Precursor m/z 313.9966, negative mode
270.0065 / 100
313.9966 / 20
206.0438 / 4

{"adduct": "[M-H]-", "candidate_formulas": "C12H10FNO4S2 (+1.1 ppm), C15H7ClFN3S (+1.8 ppm), C14H9Cl2F2NO (+3.0 ppm), C7H11ClFN5O2S2 (+3.8 ppm); 34 CHNOPSFCl formulas within 5 ppm", "formula": "C12H10FNO4S2", "fragments": "270.0065 C11H9FNO2S2-", "smiles": "Cc1ccc(F)c(NS(=O)(=O)c2ccsc2)c1C(=O)O", "instrument": "Orbitrap ID-X", "collision_energy": "NCE 20"}
